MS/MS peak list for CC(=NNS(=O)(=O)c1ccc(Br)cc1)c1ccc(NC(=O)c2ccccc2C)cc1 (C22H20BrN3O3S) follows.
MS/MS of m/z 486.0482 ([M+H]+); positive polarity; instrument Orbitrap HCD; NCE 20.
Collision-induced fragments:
119.049/123
133.101/30
236.107/44
251.118/38
266.129/547
267.137/228
486.048/999
